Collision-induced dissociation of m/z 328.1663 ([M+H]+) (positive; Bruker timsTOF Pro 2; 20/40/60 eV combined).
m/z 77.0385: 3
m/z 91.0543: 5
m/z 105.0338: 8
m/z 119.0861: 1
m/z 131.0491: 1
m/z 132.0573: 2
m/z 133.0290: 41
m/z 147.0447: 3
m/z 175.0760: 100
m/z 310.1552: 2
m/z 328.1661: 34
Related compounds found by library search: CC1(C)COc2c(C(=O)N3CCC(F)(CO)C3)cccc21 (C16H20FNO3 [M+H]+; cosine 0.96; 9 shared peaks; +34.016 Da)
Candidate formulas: C9H23FN7O3P (+1.9 ppm), C18H21N3O3 (+2.2 ppm), C16H23F2N3S (+2.9 ppm), C12H26ClN3O5 (+8.9 ppm); 36 CHNOPSFCl formulas within 10 ppm
Best-fit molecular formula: C18H21N3O3
Annotate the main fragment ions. 175.0760 C11H11O2+, 133.0290 C8H5O2+, 105.0338 C7H5O+
Class-specific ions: 105.0338 = benzoyl; 77.0385 = phenyl
Output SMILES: n1(C2C(O)CC2NC(=O)c2cccc3c2OCC3(C)C)cccn1
